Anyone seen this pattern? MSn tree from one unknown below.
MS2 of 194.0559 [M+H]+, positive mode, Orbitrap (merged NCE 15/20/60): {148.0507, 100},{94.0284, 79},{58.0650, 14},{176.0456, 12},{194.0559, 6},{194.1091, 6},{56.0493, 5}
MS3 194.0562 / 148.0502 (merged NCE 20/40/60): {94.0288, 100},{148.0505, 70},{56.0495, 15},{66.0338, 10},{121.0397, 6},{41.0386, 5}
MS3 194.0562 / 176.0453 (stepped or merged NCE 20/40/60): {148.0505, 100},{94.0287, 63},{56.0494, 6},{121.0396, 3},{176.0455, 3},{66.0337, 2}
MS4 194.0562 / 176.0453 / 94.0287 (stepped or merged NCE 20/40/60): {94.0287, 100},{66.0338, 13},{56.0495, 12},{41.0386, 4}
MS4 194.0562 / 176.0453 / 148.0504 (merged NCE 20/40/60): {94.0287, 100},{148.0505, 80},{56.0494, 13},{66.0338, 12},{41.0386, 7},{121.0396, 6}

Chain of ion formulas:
C8H8N3O3+, minus CH2O2 gives C7H6N3O+
C8H8N3O3+, minus H2O gives C8H6N3O2+, minus CO gives C7H6N3O+
Question: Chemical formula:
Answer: C8H7N3O3
Question: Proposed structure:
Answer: O=C(O)Cn1ncn2cccc2c1=O
